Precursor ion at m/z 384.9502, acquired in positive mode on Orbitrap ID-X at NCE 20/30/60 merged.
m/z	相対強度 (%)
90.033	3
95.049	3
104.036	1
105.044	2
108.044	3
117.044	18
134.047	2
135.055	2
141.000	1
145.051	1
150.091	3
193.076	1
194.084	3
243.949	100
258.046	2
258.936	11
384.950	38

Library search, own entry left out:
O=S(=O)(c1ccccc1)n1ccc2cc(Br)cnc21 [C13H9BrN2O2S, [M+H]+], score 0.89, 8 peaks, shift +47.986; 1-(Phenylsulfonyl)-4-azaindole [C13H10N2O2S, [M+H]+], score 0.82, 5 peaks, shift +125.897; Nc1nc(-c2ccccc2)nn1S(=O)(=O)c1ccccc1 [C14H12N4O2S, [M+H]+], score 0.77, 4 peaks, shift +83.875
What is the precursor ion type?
[M+H]+
Monoisotopic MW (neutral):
383.9429
What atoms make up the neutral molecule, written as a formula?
C13H9IN2O2S
Annotated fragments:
243.949 C7H5IN2+; 117.044 C7H5N2+
Molecular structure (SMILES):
c1ccnc2c1cc(I)n2S(=O)(=O)c1ccccc1
